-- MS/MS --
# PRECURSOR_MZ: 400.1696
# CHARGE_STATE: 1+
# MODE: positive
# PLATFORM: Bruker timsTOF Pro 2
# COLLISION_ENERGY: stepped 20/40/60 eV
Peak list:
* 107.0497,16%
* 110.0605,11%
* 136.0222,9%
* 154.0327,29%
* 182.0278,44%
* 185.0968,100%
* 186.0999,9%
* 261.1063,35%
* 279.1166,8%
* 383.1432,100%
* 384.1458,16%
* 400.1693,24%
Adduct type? [M+H]+
For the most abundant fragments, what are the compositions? 383.1432 C21H23N2O3S+, 261.1063 C14H17N2OS+, 185.0968 C13H13O+, 182.0278 C8H8NO2S+, 154.0327 C7H8NOS+
What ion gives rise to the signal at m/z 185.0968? C13H13O+
Composition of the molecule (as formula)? C21H25N3O3S
Can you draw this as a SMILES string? NC1CC2(CCN(C(=O)c3cnc(C4CCCO4)s3)CC2)Oc2ccccc21
